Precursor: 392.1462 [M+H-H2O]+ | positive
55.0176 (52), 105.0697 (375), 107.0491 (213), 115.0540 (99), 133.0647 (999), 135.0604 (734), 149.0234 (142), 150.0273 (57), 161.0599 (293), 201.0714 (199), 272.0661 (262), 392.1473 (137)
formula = C24H21F2NO3
smiles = O=C1C(CCC(O)c2ccc(F)cc2)C(c2ccc(O)cc2)N1c1ccc(F)cc1
name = Ezetimibe
instrument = Orbitrap ID-X
collision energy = stepped or merged NCE 20/30/60
